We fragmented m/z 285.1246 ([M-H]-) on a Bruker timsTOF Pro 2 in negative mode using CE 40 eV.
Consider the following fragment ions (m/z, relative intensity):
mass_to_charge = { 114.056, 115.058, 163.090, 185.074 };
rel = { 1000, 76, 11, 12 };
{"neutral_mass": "286.1317", "candidate_formulas": "C16H18N2O3 (+0.5 ppm), C13H22ClF3O (+2.6 ppm), C10H24Cl2N4O (-2.9 ppm), C14H15FN6 (-8.2 ppm), C8H23ClN6OS (-8.3 ppm); 32 CHNOPSFCl formulas within 10 ppm", "formula": "C16H18N2O3", "fragments": "114.056 C5H8NO2-", "smiles": "Cc1oc(-c2ccccc2)nc1CN1CCCC1C(=O)O", "name": "(2R)-1-[(5-methyl-2-phenyl-1,3-oxazol-4-yl)methyl]pyrrolidine-2-carboxylic acid"}
